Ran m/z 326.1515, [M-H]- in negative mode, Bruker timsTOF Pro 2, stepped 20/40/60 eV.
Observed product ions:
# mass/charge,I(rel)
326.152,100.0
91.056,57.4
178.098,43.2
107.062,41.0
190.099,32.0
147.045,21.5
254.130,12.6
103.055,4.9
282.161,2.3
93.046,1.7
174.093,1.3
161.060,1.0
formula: C18H21N3O3
rdbe: 10
groups: carboxylic acid; amide; benzene ring; imidazole
smiles: CCN(C(=O)c1cnc2n1CCC2)C(Cc1ccccc1)C(=O)O
